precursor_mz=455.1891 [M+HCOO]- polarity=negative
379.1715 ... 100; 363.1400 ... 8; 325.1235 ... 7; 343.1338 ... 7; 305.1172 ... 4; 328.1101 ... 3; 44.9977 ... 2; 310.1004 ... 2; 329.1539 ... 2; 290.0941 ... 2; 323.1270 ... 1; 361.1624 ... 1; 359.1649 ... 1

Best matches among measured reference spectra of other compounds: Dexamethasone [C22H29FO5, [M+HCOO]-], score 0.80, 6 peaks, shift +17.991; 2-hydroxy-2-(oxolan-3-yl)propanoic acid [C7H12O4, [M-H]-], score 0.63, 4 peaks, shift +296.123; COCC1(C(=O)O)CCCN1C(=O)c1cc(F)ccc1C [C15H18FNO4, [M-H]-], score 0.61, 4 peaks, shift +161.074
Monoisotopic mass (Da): 410.1905
Formula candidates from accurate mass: C22H28F2O5 (+1.0 ppm), C18H33ClFN2O3P (+1.9 ppm), C21H26N6OS (+4.9 ppm); 55 CHNOPSFCl formulas within 5 ppm
Neutral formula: C22H28F2O5
Formula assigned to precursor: C23H29F2O7-
Fragment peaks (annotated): 379.1715 C21H25F2O4-
Notes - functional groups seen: ketone, alcohol, steroid-type tetracycle
Connectivity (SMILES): CC1CC2C3CC(F)C4=CC(=O)C=CC4(C)C3(F)C(O)CC2(C)C1(O)C(=O)CO
Instrument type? Orbitrap ID-X
Energy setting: 30% (normalized)
